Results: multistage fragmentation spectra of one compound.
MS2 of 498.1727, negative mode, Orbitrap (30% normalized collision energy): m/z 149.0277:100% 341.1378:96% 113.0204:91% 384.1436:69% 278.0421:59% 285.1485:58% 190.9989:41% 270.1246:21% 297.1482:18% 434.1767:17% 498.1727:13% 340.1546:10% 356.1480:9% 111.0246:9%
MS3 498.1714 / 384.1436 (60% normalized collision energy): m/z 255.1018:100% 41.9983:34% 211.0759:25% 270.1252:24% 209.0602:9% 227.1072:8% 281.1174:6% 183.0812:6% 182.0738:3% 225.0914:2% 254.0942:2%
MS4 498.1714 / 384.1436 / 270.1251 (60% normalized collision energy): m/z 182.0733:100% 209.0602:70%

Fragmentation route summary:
C27H26F2NO6-, minus C6H4F2 gives C21H22NO6-, minus C4H4NO3 gives C17H18O3-
- Precursor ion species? [M-H]-
- Molecular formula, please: C27H27F2NO6
- Identify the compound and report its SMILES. CCOCc1cc(OC)c(-c2ccc(CC(NC(=O)c3c(F)cccc3F)C(=O)O)cc2)c(OC)c1
- Any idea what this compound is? Firategrast
